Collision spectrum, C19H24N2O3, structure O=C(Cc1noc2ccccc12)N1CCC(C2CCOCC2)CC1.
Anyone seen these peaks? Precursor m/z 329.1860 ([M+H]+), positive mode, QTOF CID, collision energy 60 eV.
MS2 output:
Abundant [above 30% of base peak]: 77.0390 / 132.0454 / 104.0501 / 102.0349 / 170.1548 | Less abundant [5-30%]: 105.0341 / 81.0703 / 84.0813 / 91.0549 / 79.0546 / 82.0653 / 95.0859
CCS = 185.4
